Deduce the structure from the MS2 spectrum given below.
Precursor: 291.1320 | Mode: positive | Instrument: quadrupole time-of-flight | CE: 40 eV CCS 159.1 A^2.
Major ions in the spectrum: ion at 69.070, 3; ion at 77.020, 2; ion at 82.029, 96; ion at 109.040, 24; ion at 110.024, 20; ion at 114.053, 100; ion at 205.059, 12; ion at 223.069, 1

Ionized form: [M+H]+. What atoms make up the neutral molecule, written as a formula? C13H17F3N2O2. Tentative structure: O=C(Cc1ccon1)N(CCC(F)(F)F)C1CCCC1.
